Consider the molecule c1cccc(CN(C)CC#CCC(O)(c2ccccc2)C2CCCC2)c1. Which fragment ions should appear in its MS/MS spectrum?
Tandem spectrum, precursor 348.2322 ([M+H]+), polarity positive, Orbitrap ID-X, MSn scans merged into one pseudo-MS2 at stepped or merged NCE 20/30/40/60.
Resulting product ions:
330.221	453	C24H28N+
134.096	90	C9H12N+
129.070	168	C10H9+
128.062	119	C10H8+
91.054	999	C7H7+
65.038	326	C5H5+
